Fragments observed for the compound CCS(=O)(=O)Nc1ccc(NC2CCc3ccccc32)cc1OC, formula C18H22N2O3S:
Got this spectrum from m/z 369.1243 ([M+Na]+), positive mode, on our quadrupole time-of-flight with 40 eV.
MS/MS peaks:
strong (>30%): 109.076 117.070 137.071
medium (5-30%): 92.050 115.054 159.053
weak (<5%): 261.099 261.104
